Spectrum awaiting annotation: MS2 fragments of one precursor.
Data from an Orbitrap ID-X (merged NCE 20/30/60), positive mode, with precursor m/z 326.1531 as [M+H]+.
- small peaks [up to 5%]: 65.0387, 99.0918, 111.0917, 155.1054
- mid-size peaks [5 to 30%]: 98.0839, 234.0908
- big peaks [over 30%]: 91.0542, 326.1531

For [M+H]+ the neutral molecule weighs 326.1531 - 1.0073 = 325.1458.
We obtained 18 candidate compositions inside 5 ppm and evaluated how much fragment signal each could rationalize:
C15H23N3O3S -0.6 ppm, 100%
C13H17F2N7O -1.4 ppm, 100%
C16H16FN7 +2.2 ppm, 98%
C9H24N7O2PS +2.6 ppm, 100%
C10H18F3N7O2 -4.9 ppm, 100%
Equally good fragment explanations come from C15H23N3O3S and C13H17F2N7O. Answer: C15H23N3O3S, with -0.6 ppm error and RDBE 6.
What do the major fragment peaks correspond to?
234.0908 C8H16N3O3S+, loss of toluene (C7H8)
98.0839 C5H10N2+, loss of C10H14NO3S
91.0542 C7H7+, loss of C8H17N3O3S; benzyl/tropylium
Annotation: CN1CCN(C(=O)CN(Cc2ccccc2)S(C)(=O)=O)CC1, C15H23N3O3S
Heads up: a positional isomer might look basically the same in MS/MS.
